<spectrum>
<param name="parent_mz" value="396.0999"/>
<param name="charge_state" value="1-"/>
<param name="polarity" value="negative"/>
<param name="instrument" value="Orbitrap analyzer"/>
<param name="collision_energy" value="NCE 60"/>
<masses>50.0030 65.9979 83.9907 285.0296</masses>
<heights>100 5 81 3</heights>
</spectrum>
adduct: [M-H]-
candidate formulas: C18H18F3N3O2S (0.0 ppm), C13H16FN9O3S (-2.3 ppm), C19H19F3NO3P (+4.3 ppm); 85 CHNOPSFCl formulas within 5 ppm
formula: C18H18F3N3O2S
fragments: 50.0030 C3N-
name: N2-CYCLOPENTYL-N4-{[3-(TRIFLUOROMETHYL)PHENYL]METHYL}-1,3-THIAZOLE-2,4-DICARBOXAMIDE
smiles: O=C(NCc1cccc(C(F)(F)F)c1)c1csc(C(=O)NC2CCCC2)n1
